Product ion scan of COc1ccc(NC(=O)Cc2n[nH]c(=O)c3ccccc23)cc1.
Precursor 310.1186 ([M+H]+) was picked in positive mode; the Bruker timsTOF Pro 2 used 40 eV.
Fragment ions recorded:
| Product m/z | Abund |
| :--- | :--- |
| 77.0383 | 58 |
| 103.0544 | 467 |
| 124.0761 | 24 |
| 131.0493 | 140 |
| 131.0611 | 52 |
| 159.0557 | 999 |
| 187.0511 | 40 |
